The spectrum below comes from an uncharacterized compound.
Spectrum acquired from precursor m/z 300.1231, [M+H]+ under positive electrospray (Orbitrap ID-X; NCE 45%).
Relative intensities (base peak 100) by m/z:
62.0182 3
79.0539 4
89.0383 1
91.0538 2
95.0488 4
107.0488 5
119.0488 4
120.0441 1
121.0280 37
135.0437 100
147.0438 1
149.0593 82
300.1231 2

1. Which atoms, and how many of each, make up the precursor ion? C17H18NO4+
2. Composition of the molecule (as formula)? C17H17NO4
3. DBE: 10
4. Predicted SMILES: CCOc1ccc(C(=O)NCc2cccc(C(=O)O)c2)cc1
